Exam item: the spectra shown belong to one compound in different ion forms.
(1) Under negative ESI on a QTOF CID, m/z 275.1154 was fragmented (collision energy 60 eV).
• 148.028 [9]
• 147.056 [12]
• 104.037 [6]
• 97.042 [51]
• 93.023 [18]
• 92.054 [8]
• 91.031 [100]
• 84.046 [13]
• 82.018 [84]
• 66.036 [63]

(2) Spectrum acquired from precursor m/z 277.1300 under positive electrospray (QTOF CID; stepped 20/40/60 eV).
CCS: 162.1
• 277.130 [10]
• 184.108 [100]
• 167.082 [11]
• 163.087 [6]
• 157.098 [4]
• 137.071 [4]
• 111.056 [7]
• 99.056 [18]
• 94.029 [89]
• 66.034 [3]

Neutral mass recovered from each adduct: 276.1227 from 275.1154 as [M-H]-; 276.1227 from 277.1300 as [M+H]+.
1. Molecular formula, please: C13H16N4O3
2. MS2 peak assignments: from the [M+H]+ precursor, 184.108 C8H14N3O2+, 167.082 C8H11N2O2+, 111.056 C5H7N2O+, 99.056 C4H7N2O+, 94.029 C5H4NO+
3. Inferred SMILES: Cn1cc(OC2COCC2NC(=O)c2ccc[nH]2)cn1
